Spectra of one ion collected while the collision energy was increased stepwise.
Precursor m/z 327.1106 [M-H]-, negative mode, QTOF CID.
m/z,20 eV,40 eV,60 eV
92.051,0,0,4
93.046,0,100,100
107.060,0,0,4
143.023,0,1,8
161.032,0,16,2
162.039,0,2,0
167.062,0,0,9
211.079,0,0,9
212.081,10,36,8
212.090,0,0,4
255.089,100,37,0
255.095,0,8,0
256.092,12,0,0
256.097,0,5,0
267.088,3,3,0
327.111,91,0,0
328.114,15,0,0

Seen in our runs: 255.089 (C13H11N4O2-) tops the low-energy scan, 93.046 (C5H5N2-) tops the high-energy scan.
Question: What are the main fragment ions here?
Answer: 255.089 C13H11N4O2-; 93.046 C5H5N2-
Question: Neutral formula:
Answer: C16H16N4O4
Question: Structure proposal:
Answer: Cc1nccc(C(=O)Nc2ccc(C(=O)NCCC(=O)O)cc2)n1
